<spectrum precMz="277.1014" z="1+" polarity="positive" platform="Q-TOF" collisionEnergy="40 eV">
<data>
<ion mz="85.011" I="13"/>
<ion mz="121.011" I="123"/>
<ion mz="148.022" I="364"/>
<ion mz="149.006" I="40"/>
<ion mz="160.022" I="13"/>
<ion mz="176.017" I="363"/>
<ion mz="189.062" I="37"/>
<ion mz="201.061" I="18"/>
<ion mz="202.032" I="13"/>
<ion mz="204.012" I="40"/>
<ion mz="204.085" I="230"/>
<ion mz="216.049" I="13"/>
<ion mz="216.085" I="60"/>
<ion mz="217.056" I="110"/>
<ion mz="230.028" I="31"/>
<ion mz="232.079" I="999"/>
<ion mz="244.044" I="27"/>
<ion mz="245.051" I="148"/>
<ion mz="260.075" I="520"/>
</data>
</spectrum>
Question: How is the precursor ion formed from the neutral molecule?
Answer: [M+H]+
Question: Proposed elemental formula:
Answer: C14H16N2O2S
Question: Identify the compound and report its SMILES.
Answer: CC(C)(C)c1nc(-c2ccc(O)c(C(N)=O)c2)cs1
